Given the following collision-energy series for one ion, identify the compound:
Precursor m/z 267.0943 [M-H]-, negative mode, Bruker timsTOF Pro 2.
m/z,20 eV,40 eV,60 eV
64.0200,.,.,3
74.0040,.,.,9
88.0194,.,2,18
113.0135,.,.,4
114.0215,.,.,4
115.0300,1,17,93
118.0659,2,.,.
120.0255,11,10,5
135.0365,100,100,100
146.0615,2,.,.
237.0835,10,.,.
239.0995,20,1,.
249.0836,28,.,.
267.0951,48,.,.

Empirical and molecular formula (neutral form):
C16H13FN2O
What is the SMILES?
N#Cc1c(F)cccc1NC1c2ccccc2CC1O
